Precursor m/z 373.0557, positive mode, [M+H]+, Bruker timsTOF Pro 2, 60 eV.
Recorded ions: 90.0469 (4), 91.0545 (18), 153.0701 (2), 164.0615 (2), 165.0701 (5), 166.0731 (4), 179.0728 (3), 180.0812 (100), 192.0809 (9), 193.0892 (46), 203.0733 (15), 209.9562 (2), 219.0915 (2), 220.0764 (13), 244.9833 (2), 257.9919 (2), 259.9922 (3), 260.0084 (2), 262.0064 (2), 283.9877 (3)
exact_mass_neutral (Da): 372.0473. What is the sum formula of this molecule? C18H17BrN2O2. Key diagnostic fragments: 91.0545 = benzyl/tropylium. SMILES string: CCC(=O)N1CC(=O)Nc2ccc(Br)cc2C1c1ccccc1.
